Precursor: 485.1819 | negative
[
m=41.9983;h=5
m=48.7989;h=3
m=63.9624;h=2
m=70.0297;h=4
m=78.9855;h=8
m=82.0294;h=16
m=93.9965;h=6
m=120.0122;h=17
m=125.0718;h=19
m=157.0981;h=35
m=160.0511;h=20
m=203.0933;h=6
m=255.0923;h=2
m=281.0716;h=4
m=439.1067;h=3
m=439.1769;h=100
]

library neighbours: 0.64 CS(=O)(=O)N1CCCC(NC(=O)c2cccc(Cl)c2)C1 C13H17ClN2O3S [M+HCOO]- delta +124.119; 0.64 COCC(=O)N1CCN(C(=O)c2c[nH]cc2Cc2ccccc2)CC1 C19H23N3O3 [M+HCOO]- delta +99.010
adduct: [M+HCOO]-
formula: C18H28N6O5S
diagnostic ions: 41.9983 = cyanate
smiles: C1CN(c2ccc(NC(=O)N3CCN(CCOC)C(=O)C3)cn2)CCN1S(C)(=O)=O
instrument: Orbitrap ID-X, MSn scans merged into one pseudo-MS2
collision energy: merged NCE 15/20/40/60
